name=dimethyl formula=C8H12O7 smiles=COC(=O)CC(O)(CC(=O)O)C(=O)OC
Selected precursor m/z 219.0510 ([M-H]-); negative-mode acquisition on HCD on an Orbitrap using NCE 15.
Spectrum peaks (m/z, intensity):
219.0503 2
159.0298 3
157.0505 74
145.0141 11
143.0349 100
125.0242 9
115.0399 54
112.9881 3
111.0086 35
101.0241 13
83.0135 5
73.0292 22
41.0029 27
